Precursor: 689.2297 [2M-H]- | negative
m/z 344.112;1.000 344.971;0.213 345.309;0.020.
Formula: C16H18F3NO4
Which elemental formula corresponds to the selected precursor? C32H35F6N2O8-
Which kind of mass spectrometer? Bruker timsTOF Pro 2
Energy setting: 20 eV
Collision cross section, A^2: 248.3
